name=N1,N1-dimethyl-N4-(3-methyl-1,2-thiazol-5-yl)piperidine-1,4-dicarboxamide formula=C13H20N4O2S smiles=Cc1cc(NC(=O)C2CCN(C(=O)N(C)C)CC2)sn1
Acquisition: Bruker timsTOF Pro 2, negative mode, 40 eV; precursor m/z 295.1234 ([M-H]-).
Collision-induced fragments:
minor, below 5%: m/z 79.0312, 136.0399, 222.1236
moderate, 5-30%: m/z 71.9924, 108.0455, 295.1234
major, above 30% of base peak: m/z 113.0180
Ion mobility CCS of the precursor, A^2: 177.1
